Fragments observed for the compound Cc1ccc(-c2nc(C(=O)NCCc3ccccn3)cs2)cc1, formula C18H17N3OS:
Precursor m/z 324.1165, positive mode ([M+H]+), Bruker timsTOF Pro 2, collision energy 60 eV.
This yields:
78.034 <30%> <C5H4N+>
106.065 <100%> <C7H8N+>
117.058 <5%>
130.065 <15%>
147.027 <5%>
159.014 <6%> <C9H5NS+>
174.038 <16%> <C10H8NS+>
202.033 <5%> <C11H8NOS+>
Collision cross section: 181.5
